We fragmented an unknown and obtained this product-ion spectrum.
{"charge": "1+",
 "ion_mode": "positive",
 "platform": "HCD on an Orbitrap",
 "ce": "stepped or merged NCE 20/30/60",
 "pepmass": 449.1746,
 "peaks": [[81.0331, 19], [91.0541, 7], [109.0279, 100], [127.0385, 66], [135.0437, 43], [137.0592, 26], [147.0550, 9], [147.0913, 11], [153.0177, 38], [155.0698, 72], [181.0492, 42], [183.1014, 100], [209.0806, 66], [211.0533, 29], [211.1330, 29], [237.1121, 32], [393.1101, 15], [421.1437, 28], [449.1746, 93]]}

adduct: [M+H]+
neutral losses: C2H4 (ethylene) to 421.1437
formula: C22H28N2O6S
smiles: CCOc1cc(C(=O)Nc2ccc(N3CCCS3(=O)=O)cc2)cc(OCC)c1OCC
